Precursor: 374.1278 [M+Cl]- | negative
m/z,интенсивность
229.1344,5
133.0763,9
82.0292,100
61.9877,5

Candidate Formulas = C19H21N3O3 (+0.3 ppm), C12H21N9OS (-1.7 ppm), C11H25N5O5S (+2.2 ppm), C14H21F4N3O2 (+4.2 ppm); 22 CHNOPSFCl formulas within 5 ppm
Formula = C19H21N3O3
Rdbe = 11
Smiles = Cc1oncc1C(=O)Nc1ccc2c(c1)N(C(=O)C1CCCC1)CC2
Instrument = Orbitrap ID-X
Collision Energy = 60% (normalized)
